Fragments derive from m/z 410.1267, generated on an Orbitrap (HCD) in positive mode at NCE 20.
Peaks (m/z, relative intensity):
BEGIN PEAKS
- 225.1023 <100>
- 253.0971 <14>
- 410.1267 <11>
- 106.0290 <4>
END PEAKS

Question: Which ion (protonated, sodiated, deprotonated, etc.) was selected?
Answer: [M+H]+
Question: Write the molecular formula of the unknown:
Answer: C22H20ClN3O3
Question: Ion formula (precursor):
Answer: C22H21ClN3O3+
Question: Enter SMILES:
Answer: COc1ccc(NC(=O)C(Cc2ccccc2)NC(=O)c2cccnc2)cc1Cl
